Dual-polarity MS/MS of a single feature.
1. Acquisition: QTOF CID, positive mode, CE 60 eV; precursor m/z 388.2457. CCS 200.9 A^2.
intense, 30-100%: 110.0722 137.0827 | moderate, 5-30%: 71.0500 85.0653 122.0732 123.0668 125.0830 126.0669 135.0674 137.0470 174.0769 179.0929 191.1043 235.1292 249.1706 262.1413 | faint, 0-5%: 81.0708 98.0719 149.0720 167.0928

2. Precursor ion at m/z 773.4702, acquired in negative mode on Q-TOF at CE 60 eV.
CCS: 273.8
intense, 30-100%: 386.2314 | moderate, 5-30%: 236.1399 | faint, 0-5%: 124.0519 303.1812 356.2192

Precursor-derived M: 387.2384 from 388.2457 as [M+H]+; 387.2387 from 773.4702 as [2M-H]-.
What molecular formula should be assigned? C19H29N7O2. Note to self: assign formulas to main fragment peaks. from the [M+H]+ precursor, 137.0827 C6H9N4+, 135.0674 C6H7N4+, 125.0830 C5H9N4+, 110.0722 C5H8N3+, 71.0500 C4H7O+. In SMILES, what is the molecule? Cc1n[nH]c(C2CN(c3cc(NC4CCCOC4C(C)C)ncn3)CCO2)n1.
